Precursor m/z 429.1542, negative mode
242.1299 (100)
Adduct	[M-H]-
Formula	C22H21F3N4O2
Precursor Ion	C22H20F3N4O2-
Fragments	242.1299 C14H16N3O-
Smiles	C1CN(C(=O)Nc2ccccc2C(F)(F)F)CCC12N=C(c1cccc(C)c1)C(=O)N2
Instrument	Orbitrap ID-X
Collision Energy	NCE 30%
